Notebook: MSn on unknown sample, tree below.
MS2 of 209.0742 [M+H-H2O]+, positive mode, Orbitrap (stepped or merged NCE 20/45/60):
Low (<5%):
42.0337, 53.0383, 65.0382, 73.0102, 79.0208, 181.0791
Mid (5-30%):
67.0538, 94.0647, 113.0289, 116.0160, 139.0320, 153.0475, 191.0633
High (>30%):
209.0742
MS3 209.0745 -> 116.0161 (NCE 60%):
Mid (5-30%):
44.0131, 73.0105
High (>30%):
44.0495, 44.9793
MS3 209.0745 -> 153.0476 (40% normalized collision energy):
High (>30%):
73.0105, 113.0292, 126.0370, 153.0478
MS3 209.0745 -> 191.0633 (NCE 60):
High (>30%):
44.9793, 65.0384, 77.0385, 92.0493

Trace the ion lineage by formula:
C10H13N2OS+ -(C3H4O)-> C7H9N2S+
C10H13N2OS+ -(H2O)-> C10H11N2S+
- What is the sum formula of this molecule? C10H14N2O2S
- Structure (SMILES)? C1CCN(c2nc(C)cs2)CC1C(=O)O
